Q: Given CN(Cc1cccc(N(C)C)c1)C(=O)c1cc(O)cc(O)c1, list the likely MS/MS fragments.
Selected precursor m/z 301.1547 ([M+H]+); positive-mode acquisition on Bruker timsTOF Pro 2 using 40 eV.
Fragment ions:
MAJOR, above 30% of base peak: 134.097 / 149.108. MODERATE, 5-30%: 77.039 / 91.055 / 93.070 / 94.066 / 118.065 / 119.073 / 120.081 / 121.089 / 137.024 / 150.055.
Ion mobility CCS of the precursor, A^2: 180.4
